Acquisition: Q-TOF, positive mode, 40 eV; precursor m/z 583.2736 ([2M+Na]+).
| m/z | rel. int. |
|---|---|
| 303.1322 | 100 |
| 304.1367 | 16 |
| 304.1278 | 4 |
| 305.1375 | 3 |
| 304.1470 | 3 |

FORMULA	C14H20N2O4
FRAGMENTS	303.1322 C14H20N2NaO4+
